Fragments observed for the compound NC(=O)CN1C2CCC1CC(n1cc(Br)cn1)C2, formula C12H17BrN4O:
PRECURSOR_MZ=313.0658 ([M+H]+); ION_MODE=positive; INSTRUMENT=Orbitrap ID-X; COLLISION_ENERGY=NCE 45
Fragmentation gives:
# > 30 %
167.1180
# 5–30 %
67.0541; 80.0494; 93.0698; 122.0964; 125.0709
# ≤ 5 %
68.0494; 70.0650; 75.0552; 113.0709; 139.1231; 268.0450
